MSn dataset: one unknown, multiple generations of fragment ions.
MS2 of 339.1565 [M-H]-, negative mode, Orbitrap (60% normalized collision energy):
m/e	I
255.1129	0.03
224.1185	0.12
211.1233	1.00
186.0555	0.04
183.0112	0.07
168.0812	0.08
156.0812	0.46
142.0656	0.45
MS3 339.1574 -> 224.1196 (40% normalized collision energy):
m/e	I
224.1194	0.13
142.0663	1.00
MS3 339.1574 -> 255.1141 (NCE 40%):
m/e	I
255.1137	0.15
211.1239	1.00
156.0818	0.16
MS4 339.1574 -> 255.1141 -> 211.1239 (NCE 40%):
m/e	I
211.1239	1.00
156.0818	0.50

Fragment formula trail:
C17H19N6O2- -(C2H4N4)-> C15H15N2O2- -(CO2)-> C14H15N2-
1. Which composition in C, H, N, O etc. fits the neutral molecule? C17H20N6O2
2. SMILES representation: Cn1nnc(CN2CCC(c3c[nH]c4ccc(C(=O)O)cc34)CC2)n1
